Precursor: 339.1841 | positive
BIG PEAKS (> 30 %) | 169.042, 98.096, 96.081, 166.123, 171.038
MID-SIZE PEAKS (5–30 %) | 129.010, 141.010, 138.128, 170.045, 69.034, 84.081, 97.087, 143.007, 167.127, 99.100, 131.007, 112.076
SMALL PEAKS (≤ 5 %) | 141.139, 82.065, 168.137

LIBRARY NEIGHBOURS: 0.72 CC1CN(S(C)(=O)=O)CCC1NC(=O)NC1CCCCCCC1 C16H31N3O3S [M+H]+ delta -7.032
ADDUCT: [M+H]+
CANDIDATE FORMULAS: C18H27ClN2O2 (+2.1 ppm), C17H27N2O3P (+2.6 ppm), C23H27Cl (-9.8 ppm), C12H26N4O7 (-9.8 ppm); 39 CHNOPSFCl formulas within 10 ppm
FORMULA: C18H27ClN2O2
SMILES: CN(C)C1CCCN(C(=O)C(C)(C)Oc2cccc(Cl)c2)CC1
INSTRUMENT: Bruker timsTOF Pro 2
COLLISION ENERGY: 40 eV
CCS: 174.9
